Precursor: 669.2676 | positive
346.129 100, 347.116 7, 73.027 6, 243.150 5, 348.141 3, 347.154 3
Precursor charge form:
[2M+Na]+
What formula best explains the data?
C17H17N5O2
Output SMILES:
Cc1onc(-c2ccccc2)c1C(=O)Nc1nnc(C2CC2)n1C
Instrument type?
Bruker timsTOF Pro 2
Energy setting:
20 eV
Collision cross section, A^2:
263.7
